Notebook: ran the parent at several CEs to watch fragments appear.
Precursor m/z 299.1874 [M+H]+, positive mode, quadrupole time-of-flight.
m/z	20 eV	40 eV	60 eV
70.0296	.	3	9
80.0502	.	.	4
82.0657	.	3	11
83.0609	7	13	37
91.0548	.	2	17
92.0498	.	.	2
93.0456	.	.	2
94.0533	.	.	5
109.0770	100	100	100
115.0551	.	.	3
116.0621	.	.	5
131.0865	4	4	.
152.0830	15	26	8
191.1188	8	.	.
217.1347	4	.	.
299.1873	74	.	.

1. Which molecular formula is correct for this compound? C17H22N4O
2. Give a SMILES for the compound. CC(NC(=O)NC1CC(c2ccccc2)C1)c1cnn(C)c1
